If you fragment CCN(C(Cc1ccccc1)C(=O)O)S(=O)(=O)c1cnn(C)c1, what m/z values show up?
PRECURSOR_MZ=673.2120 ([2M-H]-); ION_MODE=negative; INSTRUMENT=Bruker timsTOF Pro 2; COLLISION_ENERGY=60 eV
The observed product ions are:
mass | RA | annotation
145.0071 | 1.00 | C4H5N2O2S-
188.0500 | 0.27 | C6H10N3O2S-
81.0464 | 0.18 | C4H5N2-
147.0449 | 0.07 | C9H7O2-
103.0557 | 0.03 | C8H7-
CCS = 244.4
